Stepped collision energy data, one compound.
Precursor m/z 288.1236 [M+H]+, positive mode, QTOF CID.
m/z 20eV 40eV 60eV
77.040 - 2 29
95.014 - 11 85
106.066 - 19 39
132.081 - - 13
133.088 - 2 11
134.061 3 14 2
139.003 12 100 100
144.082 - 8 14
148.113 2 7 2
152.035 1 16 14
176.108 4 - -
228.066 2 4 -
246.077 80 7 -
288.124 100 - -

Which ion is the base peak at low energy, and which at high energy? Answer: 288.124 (C16H18NO4+) and 139.003 (C6H3O4+), respectively.
1. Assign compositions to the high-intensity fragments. 246.077 C13H12NO4+; 152.035 C7H6NO3+; 144.082 C10H10N+; 139.003 C6H3O4+; 134.061 C8H8NO+; 133.088 C9H11N+; 132.081 C9H10N+; 106.066 C7H8N+
2. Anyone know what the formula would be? C16H17NO4
3. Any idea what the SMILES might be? O=C(O)c1ccc(C(=O)N(C)c2ccc(C(C)C)cc2)o1
